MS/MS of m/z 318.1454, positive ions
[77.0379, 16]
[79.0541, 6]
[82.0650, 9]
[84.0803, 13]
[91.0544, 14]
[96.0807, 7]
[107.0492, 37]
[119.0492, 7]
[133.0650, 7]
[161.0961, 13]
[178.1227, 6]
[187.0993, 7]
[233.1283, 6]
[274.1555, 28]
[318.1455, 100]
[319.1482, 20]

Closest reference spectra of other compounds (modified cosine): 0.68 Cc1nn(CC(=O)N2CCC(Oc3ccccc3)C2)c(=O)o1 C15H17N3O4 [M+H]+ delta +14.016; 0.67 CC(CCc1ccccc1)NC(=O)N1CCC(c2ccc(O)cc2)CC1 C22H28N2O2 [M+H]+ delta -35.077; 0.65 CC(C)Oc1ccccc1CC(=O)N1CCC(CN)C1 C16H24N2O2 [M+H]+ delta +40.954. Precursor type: [M+H]+. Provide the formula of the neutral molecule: C16H19N3O4. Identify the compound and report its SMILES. Cc1nn(CC(=O)N2CCC(COc3ccccc3)C2)c(=O)o1. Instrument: Bruker timsTOF Pro 2. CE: stepped 20/40/60 eV. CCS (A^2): 170.2.
